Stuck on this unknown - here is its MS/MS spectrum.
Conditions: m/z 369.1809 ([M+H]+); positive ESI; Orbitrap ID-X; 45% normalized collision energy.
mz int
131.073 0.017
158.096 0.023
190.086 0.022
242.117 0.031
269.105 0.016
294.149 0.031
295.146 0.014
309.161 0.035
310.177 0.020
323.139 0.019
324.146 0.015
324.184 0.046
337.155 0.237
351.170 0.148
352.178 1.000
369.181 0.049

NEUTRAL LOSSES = H2O (water) to 351.170, CH4O (methanol) to 337.155
FORMULA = C21H24N2O4
RDBE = 11
SMILES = C1C=CC23CCC4C5CC[N+]1([O-])C42N(C(=O)C3)c1cc(OC)c(OC)cc15
